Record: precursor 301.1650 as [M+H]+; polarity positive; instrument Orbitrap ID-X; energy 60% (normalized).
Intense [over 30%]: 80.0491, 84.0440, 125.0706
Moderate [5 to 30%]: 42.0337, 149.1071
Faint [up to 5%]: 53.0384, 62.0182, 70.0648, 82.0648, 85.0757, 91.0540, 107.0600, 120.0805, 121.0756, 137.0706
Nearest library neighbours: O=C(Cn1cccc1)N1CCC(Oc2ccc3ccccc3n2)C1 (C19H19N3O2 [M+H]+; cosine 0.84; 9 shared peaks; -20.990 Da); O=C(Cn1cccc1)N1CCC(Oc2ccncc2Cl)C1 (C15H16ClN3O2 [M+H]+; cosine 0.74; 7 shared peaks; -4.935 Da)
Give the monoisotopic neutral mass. 300.1586
Formulas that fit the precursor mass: C8H24N6O4S (-0.8 ppm), C16H20N4O2 (-3.0 ppm), C10H25ClN4O4 (+4.3 ppm); 14 CHNOPSFCl formulas within 5 ppm
Molecular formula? C16H20N4O2
Groups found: amide, pyrrolidine, pyrimidine
Structure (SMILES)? Cc1cc(OC2CCN(C(=O)Cn3cccc3)C2)nc(C)n1
